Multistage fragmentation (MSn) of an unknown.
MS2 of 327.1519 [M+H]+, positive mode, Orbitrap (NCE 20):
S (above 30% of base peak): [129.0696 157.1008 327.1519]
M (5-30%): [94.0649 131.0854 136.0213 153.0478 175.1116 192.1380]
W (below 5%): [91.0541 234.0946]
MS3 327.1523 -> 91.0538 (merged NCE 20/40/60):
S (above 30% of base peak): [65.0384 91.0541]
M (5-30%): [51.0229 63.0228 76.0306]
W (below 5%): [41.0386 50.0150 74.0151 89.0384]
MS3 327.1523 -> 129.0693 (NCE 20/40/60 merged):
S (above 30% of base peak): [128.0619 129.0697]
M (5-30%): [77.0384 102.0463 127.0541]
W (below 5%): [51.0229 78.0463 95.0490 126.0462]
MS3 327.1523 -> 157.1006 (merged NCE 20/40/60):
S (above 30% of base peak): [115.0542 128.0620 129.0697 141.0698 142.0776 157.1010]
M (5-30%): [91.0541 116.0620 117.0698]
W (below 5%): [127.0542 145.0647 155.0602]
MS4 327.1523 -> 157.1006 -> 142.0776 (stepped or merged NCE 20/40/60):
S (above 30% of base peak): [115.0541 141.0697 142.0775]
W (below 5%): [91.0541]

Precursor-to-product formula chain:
C19H23N2OS+ -(C12H16N2OS)-> C7H7+
C19H23N2OS+ -(C9H14N2OS)-> C10H9+
C19H23N2OS+ -(C7H10N2OS)-> C12H13+ -(CH3)-> C11H10+
Q: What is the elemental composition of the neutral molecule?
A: C19H22N2OS
Q: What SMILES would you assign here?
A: S=C(NCC1(c2ccccc2)CCOCC1)Nc1ccccc1
Q: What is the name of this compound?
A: 1-phenyl-3-[(4-phenyloxan-4-yl)methyl]thiourea
